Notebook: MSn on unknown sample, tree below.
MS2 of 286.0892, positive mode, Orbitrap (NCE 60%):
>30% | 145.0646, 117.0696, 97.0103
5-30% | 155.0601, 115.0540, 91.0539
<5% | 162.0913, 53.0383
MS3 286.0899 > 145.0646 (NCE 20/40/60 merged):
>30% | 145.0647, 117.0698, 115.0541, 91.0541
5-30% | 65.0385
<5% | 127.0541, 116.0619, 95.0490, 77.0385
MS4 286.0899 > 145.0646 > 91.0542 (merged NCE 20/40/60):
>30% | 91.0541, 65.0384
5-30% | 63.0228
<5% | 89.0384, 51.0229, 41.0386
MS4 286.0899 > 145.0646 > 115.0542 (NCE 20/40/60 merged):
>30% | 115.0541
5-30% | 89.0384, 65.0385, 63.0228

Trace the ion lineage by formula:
C16H16NO2S+ -(C6H7NOS)-> C10H9O+ -(C3H2O)-> C7H7+
C16H16NO2S+ -(C6H7NOS)-> C10H9O+ -(CH2O)-> C9H7+
adduct: [M+H-H2O]+
formula: C16H17NO3S
smiles: O=C(Cc1cccs1)NCC1(O)CCOc2ccccc21
